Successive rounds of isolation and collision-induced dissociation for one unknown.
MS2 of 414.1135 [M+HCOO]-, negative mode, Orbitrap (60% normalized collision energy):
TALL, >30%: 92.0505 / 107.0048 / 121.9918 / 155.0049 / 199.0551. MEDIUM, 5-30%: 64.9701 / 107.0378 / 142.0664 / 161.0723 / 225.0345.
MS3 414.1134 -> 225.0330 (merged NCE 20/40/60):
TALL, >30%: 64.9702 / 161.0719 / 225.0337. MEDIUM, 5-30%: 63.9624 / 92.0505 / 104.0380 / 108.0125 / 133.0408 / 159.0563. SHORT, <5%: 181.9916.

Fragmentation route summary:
C20H20N3O5S- -(C11H11NO2)-> C9H9N2O3S-
FORMULA	C19H19N3O3S
SMILES	CCNS(=O)(=O)c1ccc(NC(=O)Nc2cccc3ccccc23)cc1
